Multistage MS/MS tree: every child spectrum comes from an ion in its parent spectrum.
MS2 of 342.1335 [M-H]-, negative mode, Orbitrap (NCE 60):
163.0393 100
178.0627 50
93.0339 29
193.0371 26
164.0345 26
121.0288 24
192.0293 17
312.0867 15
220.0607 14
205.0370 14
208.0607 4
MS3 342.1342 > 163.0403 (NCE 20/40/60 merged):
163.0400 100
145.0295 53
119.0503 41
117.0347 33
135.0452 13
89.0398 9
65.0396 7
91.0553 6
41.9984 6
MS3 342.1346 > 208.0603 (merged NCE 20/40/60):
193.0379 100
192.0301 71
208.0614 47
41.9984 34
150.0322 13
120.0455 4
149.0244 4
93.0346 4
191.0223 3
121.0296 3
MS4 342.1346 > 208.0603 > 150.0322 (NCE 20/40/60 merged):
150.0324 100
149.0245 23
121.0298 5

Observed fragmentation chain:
C19H20NO5- -(C10H13NO2)-> C9H7O3-
C19H20NO5- -(C9H10O)-> C10H10NO4-
- Top-ranked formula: C19H21NO5
- Structural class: Phenylpropanoids and polyketides / Cinnamic acids and derivatives
- Any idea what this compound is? N-Trans-Sinapoyltyramine
- Best-matching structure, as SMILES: COc1cc(C=CC(=O)NCCc2ccc(O)cc2)cc(OC)c1O
- What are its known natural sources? Raphanus sativus, Lindera glauca
